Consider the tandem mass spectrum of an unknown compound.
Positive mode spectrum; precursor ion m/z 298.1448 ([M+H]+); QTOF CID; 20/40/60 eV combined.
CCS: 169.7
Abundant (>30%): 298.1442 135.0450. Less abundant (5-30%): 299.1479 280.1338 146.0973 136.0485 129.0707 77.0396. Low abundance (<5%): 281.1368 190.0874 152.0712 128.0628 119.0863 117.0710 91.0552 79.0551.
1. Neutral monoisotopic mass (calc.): 297.1365
2. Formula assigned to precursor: C18H20NO3+
3. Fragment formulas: 280.1338 C18H18NO2+; 190.0874 C11H12NO2+; 146.0973 C10H12N+; 135.0450 C8H7O2+; 129.0707 C10H9+; 128.0628 C10H8+; 119.0863 C9H11+; 77.0396 C6H5+
4. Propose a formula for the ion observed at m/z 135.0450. C8H7O2+
5. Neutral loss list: H2O (water) to 280.1338
6. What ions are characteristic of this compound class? 91.0552 = benzyl/tropylium; 77.0396 = phenyl
7. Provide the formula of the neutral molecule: C18H19NO3
8. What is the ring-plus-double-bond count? 10
9. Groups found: amide; alcohol; benzene ring; furan
10. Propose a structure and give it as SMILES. O=C(c1occ2c1CCC2)N1CCc2ccccc2C1CO
